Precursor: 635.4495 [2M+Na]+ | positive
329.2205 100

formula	C18H30N2O2
fragments	329.2205 C18H30N2NaO2+
instrument	Bruker timsTOF Pro 2
collision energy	20 eV
ccs	258.4
